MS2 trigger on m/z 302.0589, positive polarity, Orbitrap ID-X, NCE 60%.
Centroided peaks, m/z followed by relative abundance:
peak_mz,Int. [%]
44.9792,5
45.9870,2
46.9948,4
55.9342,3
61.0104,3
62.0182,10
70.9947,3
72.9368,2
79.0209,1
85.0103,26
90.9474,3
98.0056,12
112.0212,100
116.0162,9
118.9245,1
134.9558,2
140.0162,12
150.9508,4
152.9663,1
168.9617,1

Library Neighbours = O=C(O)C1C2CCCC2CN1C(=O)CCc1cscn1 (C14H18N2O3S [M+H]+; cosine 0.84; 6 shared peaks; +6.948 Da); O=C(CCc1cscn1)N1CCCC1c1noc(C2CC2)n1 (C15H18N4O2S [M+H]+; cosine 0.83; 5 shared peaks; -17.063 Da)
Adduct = [M+H]+
Candidate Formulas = C14H11N3O3S (-1.6 ppm), C8H12N7O2PS (+1.8 ppm), C11H9F2N3O5 (+2.0 ppm), C9H11F4N3O2S (+2.7 ppm), C9H14F3N3OS2 (-4.7 ppm); 29 CHNOPSFCl formulas within 5 ppm
Formula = C14H11N3O3S
Precursor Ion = C14H12N3O3S+
Smiles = c1nc(CCc2nc(-c3ccc4c(c3)OCO4)no2)cs1
